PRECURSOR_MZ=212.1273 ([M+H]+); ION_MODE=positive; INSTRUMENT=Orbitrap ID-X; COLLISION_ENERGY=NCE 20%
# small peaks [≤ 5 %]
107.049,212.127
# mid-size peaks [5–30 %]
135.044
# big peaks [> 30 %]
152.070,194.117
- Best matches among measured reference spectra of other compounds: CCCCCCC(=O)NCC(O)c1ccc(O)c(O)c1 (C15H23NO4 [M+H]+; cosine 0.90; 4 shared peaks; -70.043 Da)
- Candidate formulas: C5H18N5O2P (+1.0 ppm), C9H19F2NS (-2.9 ppm), C11H17NO3 (-3.9 ppm); 4 CHNOPSFCl formulas within 5 ppm
- Composition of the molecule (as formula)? C11H17NO3
- Identify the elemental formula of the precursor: C11H18NO3+
- Can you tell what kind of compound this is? Phenols / Benzenediols
- Best-matching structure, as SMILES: CC(C)NCC(O)c1ccc(O)c(O)c1
- Identity: Isoproterenol
